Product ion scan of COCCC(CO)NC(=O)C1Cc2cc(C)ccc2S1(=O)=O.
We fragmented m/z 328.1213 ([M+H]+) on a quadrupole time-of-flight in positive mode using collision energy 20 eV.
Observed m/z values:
208.0435, 3 C10H10NO2S+
250.0541, 6 C12H12NO3S+
268.0643, 3 C12H14NO4S+
278.0855, 4 C14H16NO3S+
296.0962, 100 C14H18NO4S+
310.1117, 72 C15H20NO4S+
328.1224, 3 C15H22NO5S+
